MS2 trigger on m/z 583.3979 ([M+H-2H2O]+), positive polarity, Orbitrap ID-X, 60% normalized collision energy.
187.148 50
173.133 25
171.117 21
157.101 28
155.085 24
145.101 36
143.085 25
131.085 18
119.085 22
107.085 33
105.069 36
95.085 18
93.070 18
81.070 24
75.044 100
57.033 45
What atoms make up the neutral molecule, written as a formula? C36H58O8. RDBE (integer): 8. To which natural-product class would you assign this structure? Terpenoids > Triterpenoids > Oleanane triterpenoids. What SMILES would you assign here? CC1OC(OC2CCC3(C)C(CCC4(C)C3C=CC35OCC6(CCC(C)(C)CC63)C(O)CC45C)C2(C)CO)C(O)C(O)C1O. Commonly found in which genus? Bupleurum.
